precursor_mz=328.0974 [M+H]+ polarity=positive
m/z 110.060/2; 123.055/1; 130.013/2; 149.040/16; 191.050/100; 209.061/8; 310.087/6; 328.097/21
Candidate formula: C18H14FNO4. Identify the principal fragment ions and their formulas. 310.087 C18H13FNO3+, 191.050 C11H8FO2+, 149.040 C9H6FO+. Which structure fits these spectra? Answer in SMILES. CC(=O)C1=C(O)C(=O)N(c2ccc(O)cc2)C1c1cccc(F)c1. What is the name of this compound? 4-acetyl-5-(3-fluorophenyl)-3-hydroxy-1-(4-hydroxyphenyl)-1,5-dihydro-2H-pyrrol-2-one. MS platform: Orbitrap ID-X. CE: NCE 20%.
